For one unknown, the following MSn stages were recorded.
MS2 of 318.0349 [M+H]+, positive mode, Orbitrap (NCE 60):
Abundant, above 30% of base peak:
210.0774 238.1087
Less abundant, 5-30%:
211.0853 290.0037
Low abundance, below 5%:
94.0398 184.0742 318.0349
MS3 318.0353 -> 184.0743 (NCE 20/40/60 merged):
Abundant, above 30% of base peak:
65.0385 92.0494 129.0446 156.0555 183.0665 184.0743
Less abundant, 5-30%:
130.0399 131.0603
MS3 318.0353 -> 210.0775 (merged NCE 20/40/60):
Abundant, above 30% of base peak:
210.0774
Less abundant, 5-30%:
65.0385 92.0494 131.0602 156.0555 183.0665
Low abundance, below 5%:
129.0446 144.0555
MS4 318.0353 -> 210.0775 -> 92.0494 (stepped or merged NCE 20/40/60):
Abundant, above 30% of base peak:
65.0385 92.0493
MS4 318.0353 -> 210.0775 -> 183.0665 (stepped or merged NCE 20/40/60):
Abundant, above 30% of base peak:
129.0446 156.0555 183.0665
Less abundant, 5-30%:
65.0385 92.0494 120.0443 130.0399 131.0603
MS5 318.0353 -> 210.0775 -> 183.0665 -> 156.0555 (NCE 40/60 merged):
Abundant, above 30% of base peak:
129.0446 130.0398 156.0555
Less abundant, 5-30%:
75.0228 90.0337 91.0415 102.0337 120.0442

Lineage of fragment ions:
C13H13BrN5+ -(C2H5Br)-> C11H8N5+ -(C5H2N4)-> C6H6N+
C13H13BrN5+ -(C2H5Br)-> C11H8N5+ -(CHN)-> C10H7N4+ -(CHN)-> C9H6N3+
1. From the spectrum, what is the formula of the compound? C13H12BrN5
2. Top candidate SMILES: c1(Nc2cccc(Br)c2)ncnc2c1ncn2CC
